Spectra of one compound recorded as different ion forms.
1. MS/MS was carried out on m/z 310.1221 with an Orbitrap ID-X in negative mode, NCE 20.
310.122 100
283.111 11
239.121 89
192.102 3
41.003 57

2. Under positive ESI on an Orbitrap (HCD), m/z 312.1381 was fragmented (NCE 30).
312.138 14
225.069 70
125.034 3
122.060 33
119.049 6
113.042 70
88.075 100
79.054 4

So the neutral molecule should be 311.1294 from 310.1221 as [M-H]-, 311.1308 from 312.1381 as [M+H]+.
Formula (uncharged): C14H21N3O3S. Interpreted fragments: from the [M-H]- precursor, 283.111 C13H19N2O3S-; 41.003 C2HO-. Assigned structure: O=C(NCC1(N2CCOCC2)CCSCC1)c1ccno1.
